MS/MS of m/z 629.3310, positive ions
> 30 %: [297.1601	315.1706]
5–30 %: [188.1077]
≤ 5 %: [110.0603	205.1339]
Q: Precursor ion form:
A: [2M+H]+
Q: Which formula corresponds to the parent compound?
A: C18H22N2O3
Q: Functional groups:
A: lactam; alcohol; secondary amine; benzene ring; furan
Q: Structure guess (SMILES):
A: CC(NCc1ccc(CO)o1)c1cccc(N2CCCC2=O)c1
Q: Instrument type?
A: Bruker timsTOF Pro 2
Q: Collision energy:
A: 20 eV
Q: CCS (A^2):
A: 240.7
